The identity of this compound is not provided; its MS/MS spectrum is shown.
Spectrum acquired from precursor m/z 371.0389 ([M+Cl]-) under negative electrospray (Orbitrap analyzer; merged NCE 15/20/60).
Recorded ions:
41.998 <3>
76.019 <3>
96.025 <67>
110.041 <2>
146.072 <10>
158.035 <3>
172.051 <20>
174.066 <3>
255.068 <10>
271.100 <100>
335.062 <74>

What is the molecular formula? C14H13FN4O3S. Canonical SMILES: CN1c2ccc(NC(=O)c3cncc(F)c3)cc2N(C)S1(=O)=O.
